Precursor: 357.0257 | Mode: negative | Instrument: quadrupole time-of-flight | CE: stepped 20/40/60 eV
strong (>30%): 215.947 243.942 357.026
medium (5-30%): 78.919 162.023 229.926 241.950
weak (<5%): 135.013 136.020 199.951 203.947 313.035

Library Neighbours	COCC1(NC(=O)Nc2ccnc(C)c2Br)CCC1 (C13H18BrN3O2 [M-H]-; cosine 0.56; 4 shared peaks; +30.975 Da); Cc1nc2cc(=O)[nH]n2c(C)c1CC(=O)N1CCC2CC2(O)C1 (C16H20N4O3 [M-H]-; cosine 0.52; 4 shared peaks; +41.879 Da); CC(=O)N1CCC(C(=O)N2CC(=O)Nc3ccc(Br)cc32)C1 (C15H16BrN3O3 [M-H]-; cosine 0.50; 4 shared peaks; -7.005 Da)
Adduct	[M-H]-
Formula	C14H16BrFN2O3
Fragments	313.035 C13H15BrFN2O-, 243.942 C8H4BrFNO2-, 241.950 C8H4BrFN2O-, 229.926 C7H2BrFNO2-, 215.947 C7H4BrFNO-, 199.951 C7H4BrFN-, 162.023 C8H3FN2O-, 78.919 Br-
Groups	amide; benzene ring; aryl fluoride; aryl bromide
Smiles	CC(C)C(C)NC(=O)Cn1c(=O)oc2cc(Br)c(F)cc21
